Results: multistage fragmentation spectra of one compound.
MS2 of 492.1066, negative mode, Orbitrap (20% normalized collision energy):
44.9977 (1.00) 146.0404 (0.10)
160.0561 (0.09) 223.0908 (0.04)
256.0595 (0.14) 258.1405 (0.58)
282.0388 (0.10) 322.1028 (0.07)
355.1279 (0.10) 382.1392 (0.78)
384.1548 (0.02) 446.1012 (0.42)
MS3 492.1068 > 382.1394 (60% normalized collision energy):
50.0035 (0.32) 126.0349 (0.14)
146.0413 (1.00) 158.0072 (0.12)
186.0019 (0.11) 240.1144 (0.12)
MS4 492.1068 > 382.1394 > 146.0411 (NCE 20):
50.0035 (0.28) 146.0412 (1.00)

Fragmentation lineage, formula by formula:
C22H23FN3O5S2- -(CH2O4S)-> C21H21FN3OS-
1. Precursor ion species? [M+HCOO]-
2. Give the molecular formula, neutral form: C21H22FN3O3S2
3. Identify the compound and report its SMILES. CC1=C(c2ccc(F)cc2)S(=O)(=O)N=C1N1CCCN(C(=O)Cc2ccsc2)CC1
4. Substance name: 1-{4-[5-(4-FLUOROPHENYL)-4-METHYL-1,1-DIOXIDO-3-ISOTHIAZOLYL]-1,4-DIAZEPAN-1-YL}-2-(3-THIENYL)ETHANONE
